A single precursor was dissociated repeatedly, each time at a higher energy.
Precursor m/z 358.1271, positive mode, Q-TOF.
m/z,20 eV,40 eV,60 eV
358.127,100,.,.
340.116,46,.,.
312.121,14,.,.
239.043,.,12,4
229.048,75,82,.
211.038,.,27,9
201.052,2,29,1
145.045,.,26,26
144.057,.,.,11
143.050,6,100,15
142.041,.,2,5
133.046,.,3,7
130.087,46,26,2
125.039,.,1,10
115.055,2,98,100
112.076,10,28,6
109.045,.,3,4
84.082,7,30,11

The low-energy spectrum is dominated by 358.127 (C17H19F3NO4+), the high-energy spectrum by 115.055 (C9H7+).
adduct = [M+H]+
fragments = 340.116 C17H17F3NO3+, 312.121 C16H17F3NO2+, 229.048 C11H8F3O2+, 211.038 C11H6F3O+, 201.052 C10H8F3O+, 144.057 C10H8O+, 130.087 C6H12NO2+, 115.055 C9H7+
formula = C17H18F3NO4
smiles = C1C(C(=O)N2CCCC(C(=O)O)C2)C1c1ccccc1OC(F)(F)F
